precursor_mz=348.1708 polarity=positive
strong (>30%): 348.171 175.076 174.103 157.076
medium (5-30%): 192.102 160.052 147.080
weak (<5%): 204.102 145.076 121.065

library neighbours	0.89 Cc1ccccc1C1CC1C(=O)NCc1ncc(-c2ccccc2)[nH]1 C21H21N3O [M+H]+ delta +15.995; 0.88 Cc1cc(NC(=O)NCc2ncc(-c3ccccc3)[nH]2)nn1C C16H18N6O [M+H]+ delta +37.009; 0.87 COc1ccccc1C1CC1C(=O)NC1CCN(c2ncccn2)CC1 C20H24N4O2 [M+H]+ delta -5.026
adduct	[M+H]+
neutral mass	347.1634
formula	C21H21N3O2
fragments	192.102 C11H14NO2+, 175.076 C11H11O2+, 174.103 C10H12N3+, 160.052 C8H6N3O+, 157.076 C10H9N2+
rdbe	13
groups	amide, methoxy, benzene ring, imidazole
smiles	COc1ccc(C2CC2C(=O)NCc2ncc(-c3ccccc3)[nH]2)cc1
instrument	Bruker timsTOF Pro 2
collision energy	20 eV
ccs	197.6
